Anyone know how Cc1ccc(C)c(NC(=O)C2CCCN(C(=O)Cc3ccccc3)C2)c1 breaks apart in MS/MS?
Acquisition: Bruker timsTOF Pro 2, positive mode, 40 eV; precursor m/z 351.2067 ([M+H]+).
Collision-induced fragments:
x: 215.155 intensity: 13 label: C14H19N2+ / x: 202.123 intensity: 8 label: C13H16NO+ / x: 112.077 intensity: 100 label: C6H10NO+ / x: 91.055 intensity: 24 label: C7H7+ / x: 84.081 intensity: 61 label: C5H10N+ / x: 69.070 intensity: 2 label: C5H9+
CCS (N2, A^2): 184.7
